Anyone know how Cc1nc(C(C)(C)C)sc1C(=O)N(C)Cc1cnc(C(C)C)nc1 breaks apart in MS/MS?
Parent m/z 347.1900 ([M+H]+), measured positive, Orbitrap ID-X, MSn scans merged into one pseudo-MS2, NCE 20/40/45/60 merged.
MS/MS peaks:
above 30% of base peak: 98.0059, 154.0685, 182.0635, 347.1899 | 5-30%: 57.0699, 68.0494, 70.9949, 137.1074
